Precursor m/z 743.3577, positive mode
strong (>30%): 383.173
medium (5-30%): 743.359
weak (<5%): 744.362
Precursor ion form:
[2M+Na]+
Monoisotopic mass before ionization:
360.1838
Proposed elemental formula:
C23H24N2O2
Instrument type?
Bruker timsTOF Pro 2
Energy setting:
stepped 20/40/60 eV
Collision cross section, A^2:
286.4
